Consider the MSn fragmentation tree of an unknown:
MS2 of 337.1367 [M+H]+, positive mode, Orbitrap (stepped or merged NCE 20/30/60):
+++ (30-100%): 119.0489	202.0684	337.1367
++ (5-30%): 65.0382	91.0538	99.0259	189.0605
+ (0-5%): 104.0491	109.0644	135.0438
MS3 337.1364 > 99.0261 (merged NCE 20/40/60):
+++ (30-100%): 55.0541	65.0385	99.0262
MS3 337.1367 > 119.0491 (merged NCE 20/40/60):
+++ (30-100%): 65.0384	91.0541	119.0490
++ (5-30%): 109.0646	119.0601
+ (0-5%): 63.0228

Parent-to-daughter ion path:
C20H21N2OS+ -(C12H14N2S)-> C8H7O+
Suggest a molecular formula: C20H20N2OS
Can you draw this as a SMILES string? c1cc(C(=O)NCCc2sc(-c3ccccc3)nc2C)ccc1C
Name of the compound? 4-methyl-N-[2-(4-methyl-2-phenyl-1,3-thiazol-5-yl)ethyl]benzamide
